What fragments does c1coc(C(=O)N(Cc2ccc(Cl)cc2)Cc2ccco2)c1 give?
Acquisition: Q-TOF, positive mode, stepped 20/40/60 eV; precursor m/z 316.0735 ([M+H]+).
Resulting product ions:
- + [below 5%]: 89.039 [C7H5+]
- ++ [5-30%]: 248.048 [C13H11ClNO2+]; 95.014 [C5H3O2+]
- +++ [above 30% of base peak]: 125.016 [C7H6Cl+]; 81.034 [C5H5O+]
Ion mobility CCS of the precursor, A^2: 169.7
